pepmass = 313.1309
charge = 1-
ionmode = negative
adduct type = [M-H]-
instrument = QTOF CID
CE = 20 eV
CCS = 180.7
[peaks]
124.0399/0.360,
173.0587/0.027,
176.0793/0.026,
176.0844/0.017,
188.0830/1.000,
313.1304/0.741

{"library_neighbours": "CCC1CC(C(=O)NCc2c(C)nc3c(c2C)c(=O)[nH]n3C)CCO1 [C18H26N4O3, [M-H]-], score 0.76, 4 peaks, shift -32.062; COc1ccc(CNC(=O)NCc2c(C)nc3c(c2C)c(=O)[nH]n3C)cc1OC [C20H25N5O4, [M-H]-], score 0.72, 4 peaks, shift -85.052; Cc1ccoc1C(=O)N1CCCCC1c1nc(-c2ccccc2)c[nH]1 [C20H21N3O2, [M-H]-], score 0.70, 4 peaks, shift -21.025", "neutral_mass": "314.1379", "candidate_formulas": "C16H18N4O3 (+0.9 ppm), C11H24F2N4S2 (-9.1 ppm), C12H14N10O (+9.5 ppm); 40 CHNOPSFCl formulas within 10 ppm", "formula": "C16H18N4O3", "fragments": "188.0830 C10H10N3O-, 124.0399 C6H6NO2-", "smiles": "Cc1nc2c(c(C)c1CNC(=O)Cc1ccco1)c(=O)[nH]n2C"}
